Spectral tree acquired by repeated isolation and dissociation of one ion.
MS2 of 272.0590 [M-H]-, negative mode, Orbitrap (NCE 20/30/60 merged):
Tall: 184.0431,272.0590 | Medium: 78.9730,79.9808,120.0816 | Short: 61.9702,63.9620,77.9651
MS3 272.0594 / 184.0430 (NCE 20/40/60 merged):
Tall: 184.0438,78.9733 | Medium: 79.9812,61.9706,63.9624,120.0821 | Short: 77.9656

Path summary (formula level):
C11H14NO5S-, minus C3H4O3 gives C8H10NO2S-
Q: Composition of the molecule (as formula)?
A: C11H15NO5S
Q: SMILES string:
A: c1cc(S(=O)(=O)NCC(O)C(=O)O)c(C)cc1C
